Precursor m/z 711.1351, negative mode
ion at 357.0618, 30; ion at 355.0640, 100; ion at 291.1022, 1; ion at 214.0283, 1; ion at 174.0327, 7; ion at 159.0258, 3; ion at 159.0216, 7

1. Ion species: [2M-H]-
2. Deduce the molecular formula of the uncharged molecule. C14H17ClN4O3S
3. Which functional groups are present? amide, sulfonamide, benzene ring, imidazole, aryl chloride
4. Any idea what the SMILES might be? Cc1nc(S(=O)(=O)NCC(=O)NCc2ccc(Cl)cc2)cn1C
5. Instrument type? Bruker timsTOF Pro 2
6. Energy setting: stepped 20/40/60 eV
7. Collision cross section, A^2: 244.1
